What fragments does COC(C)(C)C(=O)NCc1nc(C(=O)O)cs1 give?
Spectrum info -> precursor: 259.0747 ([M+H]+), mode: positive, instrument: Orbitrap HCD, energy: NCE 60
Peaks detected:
{41.0385 = 11 <C3H5+> / 43.0177 = 7 <C2H3O+> / 43.0541 = 2 <C3H7+> / 45.0334 = 2 / 55.0540 = 3 <C4H7+> / 69.0332 = 12 <C4H5O+> / 70.0648 = 6 <C4H8N+> / 73.0645 = 100 <C4H9O+> / 111.9849 = 3 <C4H2NOS+> / 129.9954 = 8 <C4H4NO2S+> / 141.9954 = 3 <C5H4NO2S+> / 159.0220 = 3 <C5H7N2O2S+> / 160.0059 = 3}
